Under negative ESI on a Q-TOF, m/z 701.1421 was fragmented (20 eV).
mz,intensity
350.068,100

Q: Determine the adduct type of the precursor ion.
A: [2M-H]-
Q: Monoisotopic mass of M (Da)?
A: 351.0752
Q: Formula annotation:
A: C14H16F3NO4S
Q: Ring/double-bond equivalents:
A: 6
